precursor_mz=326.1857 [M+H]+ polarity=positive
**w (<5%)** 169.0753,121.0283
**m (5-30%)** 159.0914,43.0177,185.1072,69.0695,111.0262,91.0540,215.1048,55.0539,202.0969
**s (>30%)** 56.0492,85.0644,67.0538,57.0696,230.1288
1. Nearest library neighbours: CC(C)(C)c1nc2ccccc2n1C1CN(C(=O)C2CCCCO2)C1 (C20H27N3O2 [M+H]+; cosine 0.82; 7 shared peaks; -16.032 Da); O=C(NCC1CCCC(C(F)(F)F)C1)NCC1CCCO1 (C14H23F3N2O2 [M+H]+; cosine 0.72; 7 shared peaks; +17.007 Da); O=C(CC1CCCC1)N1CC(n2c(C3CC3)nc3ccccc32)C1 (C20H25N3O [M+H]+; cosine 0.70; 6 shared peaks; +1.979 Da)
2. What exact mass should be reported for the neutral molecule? 325.1790
3. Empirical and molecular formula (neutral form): C19H23N3O2
4. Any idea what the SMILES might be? O=C(C1CCOCC1)N1CC(n2c(C3CC3)nc3ccccc32)C1
5. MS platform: Orbitrap ID-X
6. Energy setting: 60% (normalized)
